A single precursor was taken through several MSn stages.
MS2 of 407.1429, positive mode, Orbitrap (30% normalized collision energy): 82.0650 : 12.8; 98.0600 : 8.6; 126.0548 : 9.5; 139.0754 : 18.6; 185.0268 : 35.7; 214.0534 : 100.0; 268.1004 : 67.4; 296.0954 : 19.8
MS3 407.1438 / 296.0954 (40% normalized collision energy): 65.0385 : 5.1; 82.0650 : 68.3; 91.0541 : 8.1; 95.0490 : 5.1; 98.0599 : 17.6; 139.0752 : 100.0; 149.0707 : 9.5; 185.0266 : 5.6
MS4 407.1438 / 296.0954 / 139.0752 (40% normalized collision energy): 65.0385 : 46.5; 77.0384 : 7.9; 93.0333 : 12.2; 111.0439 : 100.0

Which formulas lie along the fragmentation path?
C20H24FN2O4S+, minus C6H6FN gives C14H18NO4S+
{"adduct": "[M+H]+", "formula": "C20H23FN2O4S", "smiles": "CCOc1cccc(S(=O)(=O)N2CCC(C(=O)Nc3ccc(F)cc3)CC2)c1"}
